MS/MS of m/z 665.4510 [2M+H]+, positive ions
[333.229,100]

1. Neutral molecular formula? C18H28N4O2
2. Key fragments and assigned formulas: 333.229 C18H29N4O2+
3. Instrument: Bruker timsTOF Pro 2
4. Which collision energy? 20 eV
5. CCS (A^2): 251.1
